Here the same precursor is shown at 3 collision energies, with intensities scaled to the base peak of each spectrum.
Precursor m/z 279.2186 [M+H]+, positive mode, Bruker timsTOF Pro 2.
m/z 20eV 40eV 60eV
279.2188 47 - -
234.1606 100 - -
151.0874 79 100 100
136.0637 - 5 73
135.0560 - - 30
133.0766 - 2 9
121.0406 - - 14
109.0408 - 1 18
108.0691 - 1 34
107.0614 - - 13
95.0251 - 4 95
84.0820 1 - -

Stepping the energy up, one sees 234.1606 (C13H20N3O+) lose its lead to 151.0874 (C8H11N2O+).
{"fragments": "234.1606 C13H20N3O+, 151.0874 C8H11N2O+, 136.0637 C7H8N2O+, 135.0560 C7H7N2O+, 109.0408 C5H5N2O+, 108.0691 C6H8N2+, 107.0614 C6H7N2+, 95.0251 C4H3N2O+", "formula": "C15H26N4O", "smiles": "CN(C)C(CNC(=O)c1c[nH]nc1C(C)(C)C)C1CC1"}
